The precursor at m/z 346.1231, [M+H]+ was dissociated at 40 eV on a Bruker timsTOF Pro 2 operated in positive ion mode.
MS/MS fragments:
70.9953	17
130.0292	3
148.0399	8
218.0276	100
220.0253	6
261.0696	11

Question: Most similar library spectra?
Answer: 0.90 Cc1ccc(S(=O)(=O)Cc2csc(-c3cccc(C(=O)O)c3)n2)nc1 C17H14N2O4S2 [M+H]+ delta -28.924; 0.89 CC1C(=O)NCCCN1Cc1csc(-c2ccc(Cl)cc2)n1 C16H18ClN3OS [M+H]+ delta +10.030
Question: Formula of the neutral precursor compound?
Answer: C17H19N3O3S
Question: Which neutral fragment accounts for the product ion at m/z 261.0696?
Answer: C4H7NO
Question: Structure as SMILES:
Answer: CC1(C)C(=O)NCCN1Cc1csc(-c2cccc(C(=O)O)c2)n1
